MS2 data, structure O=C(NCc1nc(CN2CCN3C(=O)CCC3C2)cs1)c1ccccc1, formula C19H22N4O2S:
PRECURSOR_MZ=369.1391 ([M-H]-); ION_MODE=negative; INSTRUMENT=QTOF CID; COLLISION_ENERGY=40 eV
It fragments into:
Ion m/z	I(rel)	label
95.9916	68	C4H2NS-
97.0000	347	C4H3NS-
236.0868	999	C11H14N3OS-
CCS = 201.6
